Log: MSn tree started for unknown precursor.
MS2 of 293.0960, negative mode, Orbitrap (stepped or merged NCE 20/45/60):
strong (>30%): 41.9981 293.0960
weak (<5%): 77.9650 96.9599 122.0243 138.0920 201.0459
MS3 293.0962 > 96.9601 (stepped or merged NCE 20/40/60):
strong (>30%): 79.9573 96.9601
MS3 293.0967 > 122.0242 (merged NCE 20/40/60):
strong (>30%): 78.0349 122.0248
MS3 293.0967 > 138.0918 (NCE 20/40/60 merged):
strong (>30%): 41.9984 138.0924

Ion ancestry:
C14H17N2O3S- -(C6H5NO2S)-> C8H12NO-
{"adduct": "[M-H]-", "formula": "C14H18N2O3S", "smiles": "O=C(NS(=O)(=O)Cc1cccnc1)C1CCC2CC2C1"}
